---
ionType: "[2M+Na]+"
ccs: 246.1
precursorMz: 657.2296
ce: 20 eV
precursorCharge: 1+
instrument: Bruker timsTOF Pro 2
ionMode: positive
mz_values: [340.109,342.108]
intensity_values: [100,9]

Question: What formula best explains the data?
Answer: C16H19N3O2S
Question: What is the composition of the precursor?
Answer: C32H38N6NaO4S2+
